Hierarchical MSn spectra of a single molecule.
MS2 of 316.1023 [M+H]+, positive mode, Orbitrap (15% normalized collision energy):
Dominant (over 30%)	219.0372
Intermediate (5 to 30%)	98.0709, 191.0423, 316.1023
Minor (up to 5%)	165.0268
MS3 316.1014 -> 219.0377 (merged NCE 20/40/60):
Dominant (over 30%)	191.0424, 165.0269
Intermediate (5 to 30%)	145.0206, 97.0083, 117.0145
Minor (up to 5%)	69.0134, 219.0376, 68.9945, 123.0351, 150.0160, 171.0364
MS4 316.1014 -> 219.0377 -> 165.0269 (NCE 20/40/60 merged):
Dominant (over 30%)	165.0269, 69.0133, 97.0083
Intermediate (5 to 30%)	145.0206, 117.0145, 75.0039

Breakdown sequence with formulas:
C12H13F3N5O2+ -(C4H7N3)-> C8H6F3N2O2+ -(C3H2O)-> C5H4F3N2O+
{"formula": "C12H12F3N5O2", "smiles": "CC(C(=O)Nc1cnn(C)c1)n1nc(C(F)(F)F)ccc1=O"}
